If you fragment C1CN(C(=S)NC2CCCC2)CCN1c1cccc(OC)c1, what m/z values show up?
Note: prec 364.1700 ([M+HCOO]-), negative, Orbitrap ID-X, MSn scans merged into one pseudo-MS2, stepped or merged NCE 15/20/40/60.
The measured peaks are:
+++ [>30%]: 191.1188, 318.1641
++ [5-30%]: 44.9978
+ [<5%]: 56.0504, 57.9755, 107.0377, 122.0612
